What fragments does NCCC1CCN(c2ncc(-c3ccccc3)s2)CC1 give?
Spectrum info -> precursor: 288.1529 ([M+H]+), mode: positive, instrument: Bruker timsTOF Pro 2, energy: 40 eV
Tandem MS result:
strong (>30%): 187.033 [C10H7N2S+] 189.049 [C10H9N2S+] 215.065 [C12H11N2S+] 243.095 [C14H15N2S+]
medium (5-30%): 112.112 [C7H14N+] 135.027 162.038 [C9H8NS+] 177.048 [C9H9N2S+] 191.044 203.063 [C11H11N2S+] 271.127 [C16H19N2S+]
Collision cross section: 171.6
